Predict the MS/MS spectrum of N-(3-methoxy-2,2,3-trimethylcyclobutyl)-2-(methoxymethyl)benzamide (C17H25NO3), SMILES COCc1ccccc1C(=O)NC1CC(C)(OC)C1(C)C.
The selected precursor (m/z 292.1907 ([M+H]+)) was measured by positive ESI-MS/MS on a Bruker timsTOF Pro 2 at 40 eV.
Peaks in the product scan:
mz=95.086 int=1.000; mz=134.060 int=0.576; mz=149.060 int=0.483; mz=119.049 int=0.345; mz=67.055 int=0.302; mz=91.054 int=0.285; mz=93.070 int=0.166; mz=116.049 int=0.127; mz=127.112 int=0.040; mz=77.039 int=0.040; mz=65.039 int=0.035; mz=85.064 int=0.022
